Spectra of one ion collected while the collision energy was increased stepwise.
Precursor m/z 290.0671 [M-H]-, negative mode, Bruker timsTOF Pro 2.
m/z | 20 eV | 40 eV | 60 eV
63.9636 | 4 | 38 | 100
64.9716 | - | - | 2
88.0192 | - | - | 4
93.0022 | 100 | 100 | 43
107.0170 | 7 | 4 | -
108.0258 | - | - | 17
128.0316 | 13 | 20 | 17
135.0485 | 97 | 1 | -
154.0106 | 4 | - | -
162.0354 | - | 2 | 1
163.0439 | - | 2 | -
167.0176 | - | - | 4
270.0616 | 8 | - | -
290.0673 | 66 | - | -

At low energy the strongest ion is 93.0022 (C2H5O2S-), but at high energy 63.9636 (O2S-) outgrows it.
Candidate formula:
C12H15F2NO3S
Translate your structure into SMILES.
CC(C)S(=O)(=O)C(C)C(=O)Nc1cc(F)ccc1F
